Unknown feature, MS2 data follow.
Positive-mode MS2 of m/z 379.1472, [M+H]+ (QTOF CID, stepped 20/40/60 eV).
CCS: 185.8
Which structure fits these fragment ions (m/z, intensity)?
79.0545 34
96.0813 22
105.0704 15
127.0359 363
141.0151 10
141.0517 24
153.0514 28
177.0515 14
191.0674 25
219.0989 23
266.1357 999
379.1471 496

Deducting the [M+H]+ adduct from the precursor gives 379.1472 - 1.0073 = 378.1399 Da.
Accurate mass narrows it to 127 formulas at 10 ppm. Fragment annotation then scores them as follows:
C14H18N8O5 -0.2 ppm, 100%
C20H16F2N6 -1.4 ppm, 100%
C19H20F2N2O4 +2.1 ppm, 100%
C15H22N8S2 -2.5 ppm, 100%
Peak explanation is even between C19H20F2N2O4 and C14H18N8O5. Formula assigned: C19H20F2N2O4 (+2.1 ppm, RDBE 10).
Explaining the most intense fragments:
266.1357 C15H18F2NO+, loss of C4H3NO3
127.0359 C7H5F2+, loss of C12H16N2O4
79.0545 C6H7+, loss of C13H14F2N2O4
The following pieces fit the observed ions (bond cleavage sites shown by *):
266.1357 *CN1C2CCC1CC(O)(Cc1ccc(F)cc1F)C2
127.0359 *Cc1ccc(F)cc1F
Verdict: O=C(O)c1coc(CN2C3CCC2CC(O)(Cc2ccc(F)cc2F)C3)n1 (formula C19H20F2N2O4).
